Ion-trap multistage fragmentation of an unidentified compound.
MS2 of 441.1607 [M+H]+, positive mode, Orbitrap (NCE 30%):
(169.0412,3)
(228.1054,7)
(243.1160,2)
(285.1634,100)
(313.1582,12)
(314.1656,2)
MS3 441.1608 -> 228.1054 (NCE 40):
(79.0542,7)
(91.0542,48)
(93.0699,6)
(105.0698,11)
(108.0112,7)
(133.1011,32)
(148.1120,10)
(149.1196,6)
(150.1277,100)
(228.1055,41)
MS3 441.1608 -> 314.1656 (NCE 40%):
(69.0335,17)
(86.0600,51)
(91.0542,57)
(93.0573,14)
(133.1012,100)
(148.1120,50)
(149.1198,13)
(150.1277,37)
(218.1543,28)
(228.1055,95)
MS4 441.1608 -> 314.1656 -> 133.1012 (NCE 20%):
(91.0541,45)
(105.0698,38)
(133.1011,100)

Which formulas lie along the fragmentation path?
C21H30ClN2O4S+ -(C10H12ClNO2)-> C11H18NO2S+
- what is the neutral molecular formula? C21H29ClN2O4S
- SMILES: CC(C)(Oc1ccc(Cl)cc1)C(=O)NC1C2CC3CC1CC(NS(C)(=O)=O)(C3)C2
